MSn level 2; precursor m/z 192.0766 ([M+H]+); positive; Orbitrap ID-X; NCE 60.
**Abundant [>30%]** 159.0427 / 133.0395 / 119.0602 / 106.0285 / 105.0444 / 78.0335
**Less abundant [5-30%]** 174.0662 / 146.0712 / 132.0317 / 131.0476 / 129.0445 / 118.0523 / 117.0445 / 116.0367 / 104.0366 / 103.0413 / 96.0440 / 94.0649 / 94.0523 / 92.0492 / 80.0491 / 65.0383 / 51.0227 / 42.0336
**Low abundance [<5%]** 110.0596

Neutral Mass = 191.0695
Fragments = 159.0427 C8H5N3O+, 146.0712 C8H8N3+, 129.0445 C8H5N2+, 116.0367 C7H4N2+, 78.0335 C5H4N+
Neutral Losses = CH2O2 (formic acid (or H2O + CO)) to 146.0712
Formula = C9H9N3O2
Rdbe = 7
Groups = carboxylic acid, pyrazole
Smiles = Cn1cc(-c2c[nH]cc2C(=O)O)cn1
